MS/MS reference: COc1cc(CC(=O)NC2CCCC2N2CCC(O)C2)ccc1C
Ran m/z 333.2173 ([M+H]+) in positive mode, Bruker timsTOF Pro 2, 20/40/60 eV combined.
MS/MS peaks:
333.218 86
246.149 66
180.102 6
163.075 6
135.081 100
105.070 7
84.081 43
67.054 7
